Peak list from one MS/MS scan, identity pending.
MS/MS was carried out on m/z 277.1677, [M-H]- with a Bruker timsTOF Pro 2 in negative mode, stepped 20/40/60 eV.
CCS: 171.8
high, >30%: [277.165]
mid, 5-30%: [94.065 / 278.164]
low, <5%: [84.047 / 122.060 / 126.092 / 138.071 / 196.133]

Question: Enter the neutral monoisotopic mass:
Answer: 278.1743
Question: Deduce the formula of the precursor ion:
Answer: C14H21N4O2-
Question: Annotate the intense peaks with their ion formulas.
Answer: 126.092 C7H12NO-; 94.065 C6H8N-; 84.047 C4H6NO-
Question: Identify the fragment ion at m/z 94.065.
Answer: C6H8N-
Question: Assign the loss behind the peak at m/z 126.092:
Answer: C7H9N3O
Question: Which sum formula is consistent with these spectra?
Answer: C14H22N4O2
Question: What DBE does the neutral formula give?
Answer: 6
Question: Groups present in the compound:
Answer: amide; alcohol
Question: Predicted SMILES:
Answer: O=C(NCC1CCCCC1O)C1CCc2[nH]nnc2C1
